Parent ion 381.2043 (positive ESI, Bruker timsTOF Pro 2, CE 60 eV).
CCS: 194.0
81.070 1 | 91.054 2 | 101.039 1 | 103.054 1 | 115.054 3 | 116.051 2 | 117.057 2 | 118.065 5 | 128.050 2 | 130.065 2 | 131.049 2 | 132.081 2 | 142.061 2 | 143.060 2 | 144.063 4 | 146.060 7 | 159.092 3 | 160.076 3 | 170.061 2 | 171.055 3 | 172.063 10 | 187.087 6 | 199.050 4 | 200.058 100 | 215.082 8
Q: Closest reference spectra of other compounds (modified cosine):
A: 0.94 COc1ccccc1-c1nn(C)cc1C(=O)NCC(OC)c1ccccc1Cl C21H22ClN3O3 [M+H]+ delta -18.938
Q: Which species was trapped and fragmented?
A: [M+H]+
Q: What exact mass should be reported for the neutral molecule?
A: 380.1961
Q: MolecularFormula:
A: C20H24N6O2
Q: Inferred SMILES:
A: COc1ccccc1-c1nn(C)cc1C(=O)N1CCC(Cn2cncn2)CC1
